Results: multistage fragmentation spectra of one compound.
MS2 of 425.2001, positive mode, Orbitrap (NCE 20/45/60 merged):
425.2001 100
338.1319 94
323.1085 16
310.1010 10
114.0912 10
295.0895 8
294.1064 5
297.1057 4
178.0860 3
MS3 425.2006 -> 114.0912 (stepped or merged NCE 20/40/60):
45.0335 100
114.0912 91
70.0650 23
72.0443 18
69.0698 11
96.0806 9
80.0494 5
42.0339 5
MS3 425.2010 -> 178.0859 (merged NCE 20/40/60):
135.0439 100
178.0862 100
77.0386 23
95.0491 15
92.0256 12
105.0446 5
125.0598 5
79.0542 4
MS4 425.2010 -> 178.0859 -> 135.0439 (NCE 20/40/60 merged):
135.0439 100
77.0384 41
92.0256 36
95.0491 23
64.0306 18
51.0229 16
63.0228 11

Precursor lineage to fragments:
C23H29N4O2S+ -(C17H17N3OS)-> C6H12NO+
Adduct: [M+H]+
Which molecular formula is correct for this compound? C23H28N4O2S
Enter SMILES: COc1ccc(-c2nc(N3CCN(CCO)CC3)c3c4c(sc3n2)CCCC4)cc1
